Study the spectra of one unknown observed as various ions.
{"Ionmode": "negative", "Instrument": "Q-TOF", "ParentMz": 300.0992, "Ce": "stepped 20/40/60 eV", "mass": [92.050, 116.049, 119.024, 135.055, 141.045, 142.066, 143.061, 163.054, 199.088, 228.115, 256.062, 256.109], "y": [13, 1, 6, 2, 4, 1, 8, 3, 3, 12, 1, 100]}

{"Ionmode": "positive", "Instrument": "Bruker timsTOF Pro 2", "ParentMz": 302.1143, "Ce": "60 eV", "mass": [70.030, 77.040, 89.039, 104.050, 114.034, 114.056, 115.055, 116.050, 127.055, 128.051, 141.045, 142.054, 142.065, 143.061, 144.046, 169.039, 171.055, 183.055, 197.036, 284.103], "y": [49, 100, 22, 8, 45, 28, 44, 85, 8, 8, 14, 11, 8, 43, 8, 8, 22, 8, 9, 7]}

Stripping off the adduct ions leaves 301.1065 from 300.0992 as [M-H]-, 301.1070 from 302.1143 as [M+H]+.
{"formula": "C15H15N3O4", "fragments": "from the [M-H]- precursor, 256.109 C14H14N3O2-; 228.115 C13H14N3O-; 143.061 C9H7N2-; 141.045 C9H5N2-", "name": "5-(morpholine-4-carbonyl)-1-phenyl-1H-pyrazole-3-carboxylic acid", "smiles": "O=C(O)c1cc(C(=O)N2CCOCC2)n(-c2ccccc2)n1"}
